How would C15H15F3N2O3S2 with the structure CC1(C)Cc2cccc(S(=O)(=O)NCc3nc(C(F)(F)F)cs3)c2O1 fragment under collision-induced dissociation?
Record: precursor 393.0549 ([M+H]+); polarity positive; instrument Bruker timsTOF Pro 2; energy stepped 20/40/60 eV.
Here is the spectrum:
| m/z | rel. int. | ion |
|---|---|---|
| 211.0432 | 100 | C10H11O3S+ |
| 91.0550 | 34 |  |
| 119.0861 | 33 |  |
| 393.0559 | 26 | C15H16F3N2O3S2+ |
| 147.0809 | 18 | C10H11O+ |
| 146.0730 | 11 | C10H10O+ |
| 193.0323 | 11 |  |
| 117.0704 | 9 | C9H9+ |
| 132.0573 | 9 | C9H8O+ |
| 131.0498 | 9 |  |
| 165.9939 | 7 |  |
| 107.0498 | 6 |  |
